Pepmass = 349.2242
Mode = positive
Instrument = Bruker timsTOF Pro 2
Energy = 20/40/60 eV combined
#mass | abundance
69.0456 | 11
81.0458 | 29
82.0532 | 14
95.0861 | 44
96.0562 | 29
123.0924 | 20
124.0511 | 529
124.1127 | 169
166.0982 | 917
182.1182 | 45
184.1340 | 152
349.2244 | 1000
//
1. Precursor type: [M+H]+
2. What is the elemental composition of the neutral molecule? C18H28N4O3
3. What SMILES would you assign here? COC(=O)C12CCCCC1CN(C(=O)Nc1cn(C)nc1C(C)C)C2
